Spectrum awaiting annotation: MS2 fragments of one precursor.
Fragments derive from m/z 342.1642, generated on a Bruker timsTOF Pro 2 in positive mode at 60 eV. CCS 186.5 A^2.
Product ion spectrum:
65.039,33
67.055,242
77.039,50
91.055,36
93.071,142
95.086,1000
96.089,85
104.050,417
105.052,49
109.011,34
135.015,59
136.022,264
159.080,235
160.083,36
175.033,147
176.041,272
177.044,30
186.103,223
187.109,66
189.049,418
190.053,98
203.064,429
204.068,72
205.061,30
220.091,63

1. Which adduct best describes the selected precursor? [M+H]+
2. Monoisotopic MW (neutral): 341.1562
3. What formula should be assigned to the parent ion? C19H24N3OS+
4. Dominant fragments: 203.064 C11H11N2S+; 189.049 C10H9N2S+; 176.041 C9H8N2S+; 104.050 C7H6N+; 95.086 C7H11+
5. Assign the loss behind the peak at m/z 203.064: C8H13NO
6. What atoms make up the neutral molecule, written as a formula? C19H23N3OS
7. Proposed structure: O=C(NCCCc1nc(-c2ccncc2)cs1)C1CC2CCC1C2
